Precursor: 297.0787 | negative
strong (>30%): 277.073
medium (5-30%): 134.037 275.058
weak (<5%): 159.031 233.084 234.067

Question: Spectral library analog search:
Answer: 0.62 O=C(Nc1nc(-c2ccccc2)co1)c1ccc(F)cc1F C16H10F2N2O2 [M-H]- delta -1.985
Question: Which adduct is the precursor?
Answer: [M-H]-
Question: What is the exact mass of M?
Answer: 298.0866
Question: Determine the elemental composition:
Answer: C15H11FN4O2
Question: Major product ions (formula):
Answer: 277.073 C15H9N4O2-
Question: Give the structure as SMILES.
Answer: c1(F)cccc2c1N(C(=O)c1ccnc3[nH]c(O)nc13)CC2
Question: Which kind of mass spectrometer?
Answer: Bruker timsTOF Pro 2
Question: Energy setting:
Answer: 20/40/60 eV combined
Question: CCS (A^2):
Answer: 218.1
